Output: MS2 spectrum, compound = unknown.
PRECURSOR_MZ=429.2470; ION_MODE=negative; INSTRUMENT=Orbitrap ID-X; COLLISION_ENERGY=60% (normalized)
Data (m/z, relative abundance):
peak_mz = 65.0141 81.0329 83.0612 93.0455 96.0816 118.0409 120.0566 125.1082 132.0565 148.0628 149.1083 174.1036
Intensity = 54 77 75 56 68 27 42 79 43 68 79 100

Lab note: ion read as [M-H]-, so M = 429.2470 + 1.0073 = 430.2543 Da.
Formula: C19H30N10O2, -2.4 ppm, RDBE 10 (one of 37 candidates at 5 ppm).
The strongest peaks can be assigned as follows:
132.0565 C7H6N3-, loss of C12H23N7O2
120.0566 C6H6N3-, loss of C13H23N7O2
93.0455 C5H5N2-, loss of C14H24N8O2
81.0329 C3H3N3-, loss of C16H26N7O2
65.0141 C3HN2-, loss of C16H28N8O2
Solution: BTTAA (C19H30N10O2), SMILES CC(C)(C)n1cc(CN(Cc2cn(CC(=O)O)nn2)Cc2cn(C(C)(C)C)nn2)nn1.
